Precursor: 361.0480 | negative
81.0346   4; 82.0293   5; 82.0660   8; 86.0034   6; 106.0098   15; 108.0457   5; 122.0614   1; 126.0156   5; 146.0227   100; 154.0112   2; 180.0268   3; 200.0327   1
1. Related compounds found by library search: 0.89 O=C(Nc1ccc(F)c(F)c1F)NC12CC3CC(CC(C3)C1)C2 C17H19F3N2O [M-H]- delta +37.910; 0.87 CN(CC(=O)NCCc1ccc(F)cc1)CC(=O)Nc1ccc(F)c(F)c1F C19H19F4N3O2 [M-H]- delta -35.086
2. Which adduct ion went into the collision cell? [M-H]-
3. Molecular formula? C14H13F3N2O4S
4. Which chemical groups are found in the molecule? amide, sulfone, benzene ring, aryl fluoride
5. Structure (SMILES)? O=S(=O)(Cc1cc(C)on1)C(C)C(=O)Nc1ccc(F)c(F)c1F
6. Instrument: Bruker timsTOF Pro 2
7. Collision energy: 60 eV
8. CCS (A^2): 173.6
